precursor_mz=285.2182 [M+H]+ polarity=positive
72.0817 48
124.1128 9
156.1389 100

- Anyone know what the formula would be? C15H28N2O3
- Top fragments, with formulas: 156.1389 C9H18NO+, 124.1128 C8H14N+, 72.0817 C4H10N+
- Neutral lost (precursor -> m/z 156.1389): C6H11NO2
- How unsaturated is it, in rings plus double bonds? 3
- Best-matching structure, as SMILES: COCC1CCCN(C(C)C(=O)NCC2CCCO2)C1
- Instrument: Bruker timsTOF Pro 2
- Energy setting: 40 eV
- CCS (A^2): 173.8
